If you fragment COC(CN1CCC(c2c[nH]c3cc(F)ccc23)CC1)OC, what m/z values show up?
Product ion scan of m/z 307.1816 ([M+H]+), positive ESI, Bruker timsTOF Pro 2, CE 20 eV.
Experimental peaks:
**major (> 30 %)** 275.156
**moderate (5–30 %)** 88.076; 307.182
**minor (≤ 5 %)** 114.092
